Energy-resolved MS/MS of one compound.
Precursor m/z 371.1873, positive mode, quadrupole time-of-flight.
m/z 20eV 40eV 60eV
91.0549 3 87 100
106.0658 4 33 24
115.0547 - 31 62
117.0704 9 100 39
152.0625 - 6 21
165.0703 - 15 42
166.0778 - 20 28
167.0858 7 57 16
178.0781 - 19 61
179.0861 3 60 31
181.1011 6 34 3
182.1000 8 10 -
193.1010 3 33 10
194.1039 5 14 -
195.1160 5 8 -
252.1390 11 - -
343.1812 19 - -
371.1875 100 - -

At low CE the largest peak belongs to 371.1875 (C23H23N4O+); by high CE, 91.0549 (C7H7+) is largest.
Question: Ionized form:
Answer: [M+H]+
Question: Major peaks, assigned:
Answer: 252.1390 C17H18NO+, 193.1010 C15H13+, 181.1011 C14H13+, 179.0861 C14H11+, 167.0858 C13H11+, 166.0778 C13H10+, 165.0703 C13H9+, 117.0704 C9H9+
Question: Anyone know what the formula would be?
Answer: C23H22N4O
Question: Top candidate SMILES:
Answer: O=C(Cn1nnc2ccccc21)NCCC(c1ccccc1)c1ccccc1
